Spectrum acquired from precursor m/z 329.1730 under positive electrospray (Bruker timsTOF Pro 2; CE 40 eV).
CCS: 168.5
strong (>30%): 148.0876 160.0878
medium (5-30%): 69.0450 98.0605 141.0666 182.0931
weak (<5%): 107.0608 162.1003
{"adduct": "[M+H]+", "candidate_formulas": "C16H20N6O2 (+2.9 ppm), C10H22F2N6O4 (-4.1 ppm), C11H21ClN10 (+5.5 ppm), C21H22F2O (+5.6 ppm), C17H29O2PS (+9.6 ppm); 44 CHNOPSFCl formulas within 10 ppm", "formula": "C16H20N6O2", "rdbe": "10", "smiles": "Cc1cc(C)n2c(CN3CCOCC3c3nc(C)no3)cnc2n1"}
